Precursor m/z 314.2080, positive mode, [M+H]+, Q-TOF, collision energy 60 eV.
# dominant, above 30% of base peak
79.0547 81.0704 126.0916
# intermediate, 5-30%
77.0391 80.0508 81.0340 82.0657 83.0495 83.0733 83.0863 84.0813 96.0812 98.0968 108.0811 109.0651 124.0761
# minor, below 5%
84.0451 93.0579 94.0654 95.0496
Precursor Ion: C15H28N3O4+
Fragments: 126.0916 C7H12NO+, 81.0704 C6H9+, 79.0547 C6H7+
Formula: C15H27N3O4
Rdbe: 4
Smiles: COCC(NC(=O)N1CCCC(CC(N)=O)C1)C1CCCO1
